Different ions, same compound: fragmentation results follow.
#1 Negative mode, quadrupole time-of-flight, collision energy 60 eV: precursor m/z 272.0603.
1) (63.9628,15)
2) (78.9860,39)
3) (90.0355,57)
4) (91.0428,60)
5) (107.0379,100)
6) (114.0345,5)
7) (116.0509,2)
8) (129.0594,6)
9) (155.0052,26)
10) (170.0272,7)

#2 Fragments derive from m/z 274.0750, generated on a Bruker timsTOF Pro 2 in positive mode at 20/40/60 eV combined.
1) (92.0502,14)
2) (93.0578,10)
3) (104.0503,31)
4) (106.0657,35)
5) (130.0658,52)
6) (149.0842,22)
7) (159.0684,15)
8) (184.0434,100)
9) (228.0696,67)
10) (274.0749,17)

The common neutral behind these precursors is 273.0676 from 272.0603 as [M-H]-; 273.0677 from 274.0750 as [M+H]+.
1. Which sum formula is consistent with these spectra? C11H15NO5S
2. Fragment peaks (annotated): from the [M-H]- precursor, 155.0052 C6H5NO2S-; 91.0428 C6H5N-; 90.0355 C6H4N-; 78.9860 CH3O2S-; 63.9628 O2S-
3. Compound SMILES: CC(O)(CNc1ccccc1S(C)(=O)=O)C(=O)O
